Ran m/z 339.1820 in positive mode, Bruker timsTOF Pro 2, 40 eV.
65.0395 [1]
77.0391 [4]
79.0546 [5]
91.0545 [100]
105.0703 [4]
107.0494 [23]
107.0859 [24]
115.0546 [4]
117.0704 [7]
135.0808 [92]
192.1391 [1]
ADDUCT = [M+NH4]+
NEUTRAL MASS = 321.1496
FORMULA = C18H24ClNO2
DIAGNOSTIC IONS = 91.0545 = benzyl/tropylium, 77.0391 = phenyl
GROUPS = carboxylic acid, tertiary amine, benzene ring, aryl chloride
SMILES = O=C(O)CCCN(Cc1cccc(Cl)c1)CC1CC2CC2C1
